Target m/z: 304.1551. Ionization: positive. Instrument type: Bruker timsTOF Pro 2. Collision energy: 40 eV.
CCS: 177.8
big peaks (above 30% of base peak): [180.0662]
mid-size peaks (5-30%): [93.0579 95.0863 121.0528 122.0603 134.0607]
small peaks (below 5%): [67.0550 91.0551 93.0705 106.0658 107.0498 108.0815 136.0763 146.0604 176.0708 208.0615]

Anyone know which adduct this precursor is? [M+H]+
Exact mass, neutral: 303.1471
Product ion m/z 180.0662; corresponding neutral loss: C8H12O
Elemental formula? C17H21NO4
Which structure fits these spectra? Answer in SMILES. Cc1cc(OCC(=O)O)ccc1NC(=O)C1CCC=CCC1
